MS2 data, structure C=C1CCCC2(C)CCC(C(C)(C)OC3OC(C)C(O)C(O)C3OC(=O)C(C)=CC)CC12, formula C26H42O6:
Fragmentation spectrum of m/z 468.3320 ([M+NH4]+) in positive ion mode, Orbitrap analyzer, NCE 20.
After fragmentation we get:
strong (>30%): 229.1074 [C11H17O5+] 211.0969 [C11H15O4+] 205.1955 [C15H25+]
medium (5-30%): 83.0492 [C5H7O+] 149.1326 [C11H17+]
weak (<5%): 109.1012 [C8H13+] 123.1169 [C9H15+]
